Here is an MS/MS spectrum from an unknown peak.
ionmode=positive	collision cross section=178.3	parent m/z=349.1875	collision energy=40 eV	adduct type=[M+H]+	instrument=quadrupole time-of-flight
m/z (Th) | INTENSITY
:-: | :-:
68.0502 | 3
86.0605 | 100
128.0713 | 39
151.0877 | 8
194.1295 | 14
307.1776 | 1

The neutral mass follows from [M+H]+ as 349.1875 - 1.0073 = 348.1802 Da.
formula_candidates=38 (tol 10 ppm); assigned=C17H24N4O4; error=+1.3 ppm; rdbe=8
Main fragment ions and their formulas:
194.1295 C10H16N3O+, loss of C7H9NO3
151.0877 C8H11N2O+, loss of C9H14N2O3
128.0713 C6H10NO2+, loss of C11H15N3O2
86.0605 C4H8NO+, loss of C13H17N3O3
68.0502 C4H6N+, loss of C13H19N3O4
Interpreted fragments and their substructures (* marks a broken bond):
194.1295 *N1CCN(c2cc(OC)ccn2)CC1
128.0713 *C1CC(O)CN1C(C)=O
86.0605 *C1CC(O)CN1*
The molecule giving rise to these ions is COc1ccnc(N2CCN(C(=O)C3CC(O)CN3C(C)=O)CC2)c1 (C17H24N4O4).
